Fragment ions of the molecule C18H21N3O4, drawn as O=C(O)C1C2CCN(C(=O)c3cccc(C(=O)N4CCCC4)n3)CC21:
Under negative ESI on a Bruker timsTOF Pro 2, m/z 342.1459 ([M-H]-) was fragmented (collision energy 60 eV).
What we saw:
(94.0300 100)
(175.0852 46)
(93.0351 42)
(78.0350 32)
(175.0896 24)
(93.0213 22)
(106.0648 16)
(117.0449 16)
(176.0948 15)
(189.1013 13)
(145.0382 12)
CCS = 183.7
